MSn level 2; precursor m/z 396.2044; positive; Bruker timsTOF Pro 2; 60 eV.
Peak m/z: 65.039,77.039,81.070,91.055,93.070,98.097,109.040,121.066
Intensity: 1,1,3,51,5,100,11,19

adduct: [M+H]+
neutral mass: 395.1957
candidate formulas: C21H25N5O3 (+3.5 ppm), C18H26F5N3O (-6.3 ppm), C16H34ClN5S2 (+6.9 ppm); 62 CHNOPSFCl formulas within 10 ppm
formula: C21H25N5O3
fragments: 121.066 C8H9O+; 109.040 C5H5N2O+; 98.097 C6H12N+; 93.070 C7H9+; 91.055 C7H7+
groups: amide, methoxy, benzene ring, pyrazole
smiles: c1(C2CCCCCN2C(=O)Cc2ccccc2OC)noc(-c2cnn(C)c2)n1
name: 2-(2-methoxyphenyl)-1-{2-[5-(1-methyl-1H-pyrazol-4-yl)-1,2,4-oxadiazol-3-yl]azepan-1-yl}ethan-1-one
